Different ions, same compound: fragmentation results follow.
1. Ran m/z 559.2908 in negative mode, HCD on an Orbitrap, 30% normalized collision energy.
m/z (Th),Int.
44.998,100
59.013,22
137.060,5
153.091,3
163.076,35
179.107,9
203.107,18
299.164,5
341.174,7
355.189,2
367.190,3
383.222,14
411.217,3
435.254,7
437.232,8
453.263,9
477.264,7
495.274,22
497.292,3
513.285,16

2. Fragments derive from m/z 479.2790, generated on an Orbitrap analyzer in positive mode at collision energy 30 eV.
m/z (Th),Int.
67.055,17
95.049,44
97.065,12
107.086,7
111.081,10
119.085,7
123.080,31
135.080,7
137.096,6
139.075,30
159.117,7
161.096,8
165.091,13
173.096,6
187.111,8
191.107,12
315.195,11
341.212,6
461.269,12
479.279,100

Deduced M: 514.2926 from 559.2908 as [M+HCOO]-, 514.2929 from 479.2790 as [M+H-2H2O]+.
Q: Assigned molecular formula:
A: C30H42O7
Q: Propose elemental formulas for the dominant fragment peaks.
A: from the [M+H-2H2O]+ precursor, 165.091 C10H13O2+, 139.075 C8H11O2+, 123.080 C8H11O+, 95.049 C6H7O+, 67.055 C5H7+
Q: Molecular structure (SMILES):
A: CC(C)(O)C=CC(=O)C(C)(O)C1C(O)CC2(C)C3CC=C4C(C=C(O)C(=O)C4(C)C)C3(C)C(=O)CC12C
Q: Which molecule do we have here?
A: Cucurbitacin I
